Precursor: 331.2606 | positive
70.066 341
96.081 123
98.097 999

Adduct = [M+H]+
Candidate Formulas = C18H30N6 (+0.4 ppm), C15H31FN6O (-3.1 ppm), C22H34O2 (-7.7 ppm); 8 CHNOPSFCl formulas within 10 ppm
Formula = C18H30N6
Fragments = 98.097 C6H12N+, 96.081 C6H10N+, 70.066 C4H8N+
Smiles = CN1CCCC(N2CCN(c3cc(NCC4CC4)ncn3)CC2)C1
Instrument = Bruker timsTOF Pro 2
Collision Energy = 60 eV
Ccs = 184.2
